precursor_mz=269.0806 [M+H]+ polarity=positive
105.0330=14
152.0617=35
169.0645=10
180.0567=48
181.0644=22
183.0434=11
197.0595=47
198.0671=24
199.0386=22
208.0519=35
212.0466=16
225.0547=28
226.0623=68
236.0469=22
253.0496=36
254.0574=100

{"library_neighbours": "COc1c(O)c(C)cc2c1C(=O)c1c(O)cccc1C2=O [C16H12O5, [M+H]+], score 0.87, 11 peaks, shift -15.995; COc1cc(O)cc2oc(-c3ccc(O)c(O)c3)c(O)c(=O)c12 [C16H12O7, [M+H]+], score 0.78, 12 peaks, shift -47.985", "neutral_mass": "268.0736", "candidate_formulas": "C16H12O4 (-0.9 ppm), C7H14FN4O4P (-1.3 ppm), C9H12N6O2S (-3.4 ppm), C11H12F4O3 (+4.0 ppm); 19 CHNOPSFCl formulas within 5 ppm", "formula": "C16H12O4", "fragments": "254.0574 C15H10O4+, 253.0496 C15H9O4+, 226.0623 C14H10O3+, 197.0595 C13H9O2+, 180.0567 C13H8O+", "neutral_losses": "CH3 (a methyl radical) to 254.0574", "class": "Anthracenes", "np_class": "Polyketides / Polycyclic aromatic polyketides", "smiles": "c12ccccc1C(=O)c1c(cc(O)c(C)c1OC)C2=O", "name": "Rubiadin 1-methyl ether", "reported_from": "Morinda lucida, Morinda citrifolia, Gynochthodes officinalis and 8 more", "instrument": "Orbitrap ID-X", "collision_energy": "NCE 60%"}
